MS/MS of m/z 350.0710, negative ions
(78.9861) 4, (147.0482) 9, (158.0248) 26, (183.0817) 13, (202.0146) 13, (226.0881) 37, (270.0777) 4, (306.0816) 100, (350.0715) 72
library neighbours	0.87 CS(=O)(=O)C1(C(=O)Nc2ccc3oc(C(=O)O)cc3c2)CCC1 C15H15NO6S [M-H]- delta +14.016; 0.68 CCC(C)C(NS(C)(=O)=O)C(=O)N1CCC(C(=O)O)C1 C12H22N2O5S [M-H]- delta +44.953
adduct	[M-H]-
neutral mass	351.0777
candidate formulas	C16H17NO6S (+1.8 ppm), C14H19F2NO3S2 (+2.4 ppm), C12H10F5N5O2 (+8.0 ppm), C11H21ClF2NO5P (-8.9 ppm), C10H21ClF2N3O2PS (+9.7 ppm); 105 CHNOPSFCl formulas within 10 ppm
formula	C16H17NO6S
precursor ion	C16H16NO6S-
fragments	306.0816 C15H16NO4S-; 226.0881 C14H12NO2-; 158.0248 C9H4NO2-
neutral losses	CO2 (carbon dioxide) to 306.0816
smiles	CS(=O)(=O)C1(C(=O)Nc2ccc3oc(C(=O)O)cc3c2)CCCC1
instrument	Bruker timsTOF Pro 2
collision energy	20 eV
ccs	182.5
